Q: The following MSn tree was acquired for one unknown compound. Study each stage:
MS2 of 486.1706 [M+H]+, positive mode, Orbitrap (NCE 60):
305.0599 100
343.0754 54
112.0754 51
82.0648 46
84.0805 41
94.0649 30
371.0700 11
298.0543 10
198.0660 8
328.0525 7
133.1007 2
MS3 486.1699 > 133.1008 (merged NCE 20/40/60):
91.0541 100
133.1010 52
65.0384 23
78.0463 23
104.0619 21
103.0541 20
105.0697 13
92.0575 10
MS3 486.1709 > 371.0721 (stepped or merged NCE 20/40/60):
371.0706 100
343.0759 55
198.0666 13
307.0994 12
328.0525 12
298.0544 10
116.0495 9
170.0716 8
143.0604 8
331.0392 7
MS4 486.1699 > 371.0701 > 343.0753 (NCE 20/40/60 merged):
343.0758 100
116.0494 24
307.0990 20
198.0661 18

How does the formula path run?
C24H26ClFN5O3+ -(C6H13NO)-> C18H13ClFN4O2+ -(CO)-> C17H13ClFN4O+
What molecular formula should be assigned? C24H25ClFN5O3
Assigned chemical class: Benzodiazines
SMILES: c1(Nc2ncnc3cc(OC4CCOC4)c(NC(=O)C=CCN(C)C)cc23)ccc(F)c(Cl)c1
Any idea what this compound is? Afatinib
